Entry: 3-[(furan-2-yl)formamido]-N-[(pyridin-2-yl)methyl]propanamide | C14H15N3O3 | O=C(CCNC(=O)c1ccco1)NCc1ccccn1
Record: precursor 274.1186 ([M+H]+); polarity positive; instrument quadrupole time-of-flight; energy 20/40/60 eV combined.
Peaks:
92.050 38
95.013 100
109.077 59
112.040 9
124.040 30
145.077 10
163.088 16
166.051 37
256.109 12
274.120 19
Collision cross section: 158.7
